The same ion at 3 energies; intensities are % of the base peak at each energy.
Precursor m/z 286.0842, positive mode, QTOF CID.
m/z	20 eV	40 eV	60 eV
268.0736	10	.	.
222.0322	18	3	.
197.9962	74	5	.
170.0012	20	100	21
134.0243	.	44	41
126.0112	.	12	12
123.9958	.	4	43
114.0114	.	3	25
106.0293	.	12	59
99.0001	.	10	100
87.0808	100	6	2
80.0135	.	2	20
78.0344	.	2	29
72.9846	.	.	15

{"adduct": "[M+H]+", "fragments": "222.0322 C11H9ClNO2+, 197.9962 C8H5ClNO3+, 170.0012 C7H5ClNO2+, 134.0243 C7H4NO2+, 126.0112 C6H5ClN+, 123.9958 C6H3ClN+, 106.0293 C6H4NO+, 87.0808 C5H11O+", "formula": "C13H16ClNO4", "smiles": "CCOC(CC)C(=O)Nc1ccc(Cl)c(C(=O)O)c1", "name": "2-chloro-5-(2-ethoxybutanamido)benzoic acid"}
